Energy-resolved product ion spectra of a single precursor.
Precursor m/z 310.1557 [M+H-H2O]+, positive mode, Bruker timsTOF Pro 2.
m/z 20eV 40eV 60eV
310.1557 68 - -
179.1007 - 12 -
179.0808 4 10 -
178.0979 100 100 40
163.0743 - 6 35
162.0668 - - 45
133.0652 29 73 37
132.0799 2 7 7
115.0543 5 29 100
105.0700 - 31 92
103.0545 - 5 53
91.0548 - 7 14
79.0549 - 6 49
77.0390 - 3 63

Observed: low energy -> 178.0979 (C9H12N3O+) base peak; high energy -> 115.0543 (C9H7+) base peak.
Give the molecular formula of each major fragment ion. 179.0808 C9H11N2O2+; 178.0979 C9H12N3O+; 162.0668 C8H8N3O+; 133.0652 C9H9O+; 115.0543 C9H7+; 105.0700 C8H9+; 103.0545 C8H7+; 91.0548 C7H7+. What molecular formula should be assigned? C18H21N3O3. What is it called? 5,6-diethyl-N-(2-hydroxy-2,3-dihydro-1H-inden-1-yl)-3-oxo-2,3-dihydropyridazine-4-carboxamide. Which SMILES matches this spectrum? CCc1n[nH]c(=O)c(C(=O)NC2c3ccccc3CC2O)c1CC.
